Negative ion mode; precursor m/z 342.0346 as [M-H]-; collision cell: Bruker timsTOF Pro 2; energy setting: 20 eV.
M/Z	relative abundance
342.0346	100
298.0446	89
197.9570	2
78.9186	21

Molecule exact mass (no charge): 343.0419
Candidate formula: C14H18BrNO4
Any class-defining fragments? 78.9186 = bromide
Structure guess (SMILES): CC(C)C(C)(O)CNC(=O)c1cc(Br)cc(C(=O)O)c1
